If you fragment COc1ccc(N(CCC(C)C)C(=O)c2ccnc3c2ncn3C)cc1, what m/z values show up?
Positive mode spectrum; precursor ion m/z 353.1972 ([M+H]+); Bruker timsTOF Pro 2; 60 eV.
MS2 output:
Product m/z,I,annotation
78.035,0.04,
91.030,0.09,
105.046,0.10,
117.033,0.02,C8H5O+
132.056,1.00,C7H6N3+
136.076,0.03,C8H10NO+
150.067,0.03,
160.052,0.07,C8H6N3O+
Collision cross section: 190.2
